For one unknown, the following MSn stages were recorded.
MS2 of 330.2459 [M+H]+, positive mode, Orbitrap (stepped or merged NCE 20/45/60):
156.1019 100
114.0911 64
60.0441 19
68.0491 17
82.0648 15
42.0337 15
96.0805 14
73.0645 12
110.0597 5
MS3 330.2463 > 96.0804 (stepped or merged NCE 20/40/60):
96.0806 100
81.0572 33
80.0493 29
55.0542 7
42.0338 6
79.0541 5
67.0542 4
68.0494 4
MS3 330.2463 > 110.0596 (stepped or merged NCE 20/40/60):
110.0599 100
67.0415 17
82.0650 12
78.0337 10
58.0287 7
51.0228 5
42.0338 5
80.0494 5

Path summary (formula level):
C17H36NO3Si+ -(C11H26O3Si)-> C6H10N+
C17H36NO3Si+ -(C11H28O2Si)-> C6H8NO+
- Empirical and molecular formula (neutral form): C17H35NO3Si
- Canonical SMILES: CC=CC(CC(=O)N(C)OC)O[Si](C(C)C)(C(C)C)C(C)C
- Common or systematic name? (R,E)-N-Methoxy-N-methyl-3-((triisopropylsilyl)oxy)hex-4-enamide
